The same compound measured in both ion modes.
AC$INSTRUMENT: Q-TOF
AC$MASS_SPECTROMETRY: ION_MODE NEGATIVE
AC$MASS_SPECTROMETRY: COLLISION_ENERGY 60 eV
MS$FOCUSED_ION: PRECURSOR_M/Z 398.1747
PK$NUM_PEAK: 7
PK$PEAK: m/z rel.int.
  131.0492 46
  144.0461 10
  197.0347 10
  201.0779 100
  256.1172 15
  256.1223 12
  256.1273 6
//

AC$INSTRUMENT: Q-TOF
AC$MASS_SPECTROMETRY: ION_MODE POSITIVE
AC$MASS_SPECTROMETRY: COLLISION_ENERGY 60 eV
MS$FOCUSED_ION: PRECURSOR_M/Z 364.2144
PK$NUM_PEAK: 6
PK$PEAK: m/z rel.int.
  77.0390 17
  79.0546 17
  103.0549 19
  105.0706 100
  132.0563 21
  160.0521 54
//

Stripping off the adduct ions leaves 363.2053 from 398.1747 as [M+Cl]-; 363.2071 from 364.2144 as [M+H]+.
Q: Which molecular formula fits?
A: C21H25N5O
Q: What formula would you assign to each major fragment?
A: from the [M+H]+ precursor, 160.0521 C8H6N3O+, 132.0563 C7H6N3+, 105.0706 C8H9+, 103.0549 C8H7+, 77.0390 C6H5+
Q: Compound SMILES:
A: Cc1[nH]nc2ncc(C(=O)NC3CCN(C(C)c4ccccc4)CC3)cc12
Q: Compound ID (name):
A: 3-methyl-N-[1-(1-phenylethyl)piperidin-4-yl]-2H-pyrazolo[3,4-b]pyridine-5-carboxamide
